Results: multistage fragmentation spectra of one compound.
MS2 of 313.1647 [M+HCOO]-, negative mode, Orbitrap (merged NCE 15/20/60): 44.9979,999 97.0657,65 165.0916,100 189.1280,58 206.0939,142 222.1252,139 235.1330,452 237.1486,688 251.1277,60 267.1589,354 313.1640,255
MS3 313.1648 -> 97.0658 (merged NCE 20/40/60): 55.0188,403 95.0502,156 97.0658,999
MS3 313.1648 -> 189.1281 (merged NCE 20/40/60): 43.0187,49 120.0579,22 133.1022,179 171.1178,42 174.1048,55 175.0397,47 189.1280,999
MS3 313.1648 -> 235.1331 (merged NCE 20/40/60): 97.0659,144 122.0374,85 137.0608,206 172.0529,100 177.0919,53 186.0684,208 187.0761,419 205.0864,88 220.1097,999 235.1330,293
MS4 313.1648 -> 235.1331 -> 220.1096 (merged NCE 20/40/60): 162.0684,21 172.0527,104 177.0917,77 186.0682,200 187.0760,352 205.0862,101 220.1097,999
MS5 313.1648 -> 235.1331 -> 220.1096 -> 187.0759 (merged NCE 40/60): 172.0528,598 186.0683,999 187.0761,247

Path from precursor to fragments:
C16H25O6- -(C10H16O5)-> C6H9O-
C16H25O6- -(C3H8O5)-> C13H17O-
C16H25O6- -(C2H6O3)-> C14H19O3- -(CH3)-> C13H16O3- -(CH5O)-> C12H11O2-
1. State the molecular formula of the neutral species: C15H24O4
2. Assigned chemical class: Organooxygen compounds / Carbonyl compounds
3. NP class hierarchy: Terpenoids / Sesquiterpenoids / Drimane sesquiterpenoids
4. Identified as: Ustusol a
5. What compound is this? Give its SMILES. CC1=CC(=O)C2C(C)(C)C(O)CCC2(C)C1(O)CO
